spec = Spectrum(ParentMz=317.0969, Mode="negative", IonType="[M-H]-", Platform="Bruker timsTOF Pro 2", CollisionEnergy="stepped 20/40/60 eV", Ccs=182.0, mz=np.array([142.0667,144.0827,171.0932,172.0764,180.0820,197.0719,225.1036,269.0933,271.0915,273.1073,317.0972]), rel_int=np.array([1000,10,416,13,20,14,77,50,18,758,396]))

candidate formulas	C16H18N2O3S (+1.1 ppm), C16H16ClFN4 (-1.8 ppm), C21H15FO2 (-4.5 ppm), C17H19O4P (+6.5 ppm); 63 CHNOPSFCl formulas within 10 ppm
formula	C16H18N2O3S
fragments	273.1073 C15H17N2OS-; 171.0932 C11H11N2-; 142.0667 C10H8N-
groups	carboxylic acid; amide; thioether; benzene ring; pyridine
smiles	c1cccc2nc(C)cc(C(=O)NC(CCSC)C(=O)O)c12
